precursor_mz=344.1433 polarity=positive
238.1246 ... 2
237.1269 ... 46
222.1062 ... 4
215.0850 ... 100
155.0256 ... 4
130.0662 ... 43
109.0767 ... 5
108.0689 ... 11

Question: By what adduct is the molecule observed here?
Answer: [M+H]+
Question: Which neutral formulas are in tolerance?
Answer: C18H21N3O2S (+1.7 ppm), C15H20ClF2N5 (-4.4 ppm), C15H22ClF4NO (+10.0 ppm); 59 CHNOPSFCl formulas within 10 ppm
Question: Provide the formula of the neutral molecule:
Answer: C18H21N3O2S
Question: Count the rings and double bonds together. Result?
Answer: 10
Question: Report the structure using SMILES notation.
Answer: CCCS(=O)(=O)Nc1cccc(NC(C)c2cccc(C#N)c2)c1
Question: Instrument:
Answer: Bruker timsTOF Pro 2
Question: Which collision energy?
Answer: 20 eV
Question: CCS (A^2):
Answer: 197.3
